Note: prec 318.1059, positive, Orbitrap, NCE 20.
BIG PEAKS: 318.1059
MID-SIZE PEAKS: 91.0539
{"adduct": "[M+H]+", "formula": "C19H15N3S", "smiles": "c1ccc(CNc2nnc(-c3cccs3)c3ccccc23)cc1"}
